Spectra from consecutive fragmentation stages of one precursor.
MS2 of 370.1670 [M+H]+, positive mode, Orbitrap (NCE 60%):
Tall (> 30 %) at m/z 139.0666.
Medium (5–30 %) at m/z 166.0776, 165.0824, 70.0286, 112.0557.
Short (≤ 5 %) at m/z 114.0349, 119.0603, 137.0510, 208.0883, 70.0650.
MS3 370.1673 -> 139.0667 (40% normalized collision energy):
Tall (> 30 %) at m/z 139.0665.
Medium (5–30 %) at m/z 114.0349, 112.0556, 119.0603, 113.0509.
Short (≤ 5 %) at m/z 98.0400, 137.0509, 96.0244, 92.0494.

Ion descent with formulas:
C19H21FN5O2+ -(C12H13N3O2)-> C7H8FN2+
FORMULA	C19H20FN5O2
SMILES	O=C1NCCc2ccc(NC(=O)N3CCN(c4ncccc4F)CC3)cc21
